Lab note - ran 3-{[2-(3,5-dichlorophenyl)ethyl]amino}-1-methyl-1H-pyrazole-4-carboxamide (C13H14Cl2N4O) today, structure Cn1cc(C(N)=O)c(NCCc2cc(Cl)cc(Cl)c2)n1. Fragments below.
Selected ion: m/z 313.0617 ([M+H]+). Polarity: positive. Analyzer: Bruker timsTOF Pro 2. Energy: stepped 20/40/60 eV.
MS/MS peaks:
m/z RelativeIntensity
313.063 0.25
296.037 1.00
278.026 0.58
268.041 0.09
202.030 0.05
158.977 0.07
153.076 0.03
136.051 0.18
136.008 0.04
108.057 0.05
102.047 0.03
